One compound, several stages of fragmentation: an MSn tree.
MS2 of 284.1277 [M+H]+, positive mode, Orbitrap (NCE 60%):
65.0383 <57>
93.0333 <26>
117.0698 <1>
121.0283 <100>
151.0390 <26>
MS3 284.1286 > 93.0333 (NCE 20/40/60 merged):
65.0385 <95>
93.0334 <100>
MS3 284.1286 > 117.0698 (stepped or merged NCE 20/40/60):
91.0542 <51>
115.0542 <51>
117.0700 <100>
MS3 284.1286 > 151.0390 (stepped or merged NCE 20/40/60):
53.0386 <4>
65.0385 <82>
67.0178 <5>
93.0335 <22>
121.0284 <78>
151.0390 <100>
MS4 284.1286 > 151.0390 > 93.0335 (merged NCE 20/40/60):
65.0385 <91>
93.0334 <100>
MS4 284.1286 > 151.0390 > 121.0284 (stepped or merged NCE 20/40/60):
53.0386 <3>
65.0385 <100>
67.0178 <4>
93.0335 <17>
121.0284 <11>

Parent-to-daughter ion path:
C17H18NO3+ -(C11H13NO2)-> C6H5O+
C17H18NO3+ -(C8H9NO3)-> C9H9+
C17H18NO3+ -(C9H11N)-> C8H7O3+ -(C2H2O2)-> C6H5O+
C17H18NO3+ -(C9H11N)-> C8H7O3+ -(CH2O)-> C7H5O2+
- what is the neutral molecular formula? C17H17NO3
- What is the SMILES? O=C(NC1(c2ccccc2)CC1)c1occ2c1CCOC2
